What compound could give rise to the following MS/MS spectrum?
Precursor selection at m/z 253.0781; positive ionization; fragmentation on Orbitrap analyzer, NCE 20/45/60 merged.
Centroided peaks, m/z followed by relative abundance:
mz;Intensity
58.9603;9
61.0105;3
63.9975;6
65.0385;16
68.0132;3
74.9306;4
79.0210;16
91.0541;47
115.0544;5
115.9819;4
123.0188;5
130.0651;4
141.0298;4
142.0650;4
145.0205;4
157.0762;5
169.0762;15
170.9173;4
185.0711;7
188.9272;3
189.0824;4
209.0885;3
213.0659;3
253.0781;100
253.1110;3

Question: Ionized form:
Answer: [M+H]+
Question: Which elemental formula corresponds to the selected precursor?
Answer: C12H11F2N2O2+
Question: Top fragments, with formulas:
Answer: 189.0824 C11H10FN2+, 185.0711 C11H9N2O+, 169.0762 C11H9N2+, 157.0762 C10H9N2+, 145.0205 C5H3F2N2O+, 142.0650 C10H8N+, 123.0188 C5H3N2O2+, 91.0541 C7H7+
Question: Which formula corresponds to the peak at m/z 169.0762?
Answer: C11H9N2+
Question: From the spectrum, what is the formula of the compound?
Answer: C12H10F2N2O2
Question: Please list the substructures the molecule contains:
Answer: carboxylic acid, benzene ring, pyrazole
Question: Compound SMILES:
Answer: Cc1ccccc1-n1ncc(C(=O)O)c1C(F)F
Question: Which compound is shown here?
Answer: 5-(difluoromethyl)-1-(2-methylphenyl)-1H-pyrazole-4-carboxylic acid
